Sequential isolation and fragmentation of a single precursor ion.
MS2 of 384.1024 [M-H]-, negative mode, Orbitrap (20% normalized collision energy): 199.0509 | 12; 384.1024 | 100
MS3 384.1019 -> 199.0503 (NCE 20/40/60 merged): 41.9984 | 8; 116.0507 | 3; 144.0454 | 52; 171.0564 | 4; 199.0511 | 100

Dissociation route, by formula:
C19H18N3O4S- -(C8H11NO2S)-> C11H7N2O2-
Formula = C19H19N3O4S
Smiles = CN(C)S(=O)(=O)c1ccc(C(=O)NCc2ccnc(-c3ccco3)c2)cc1
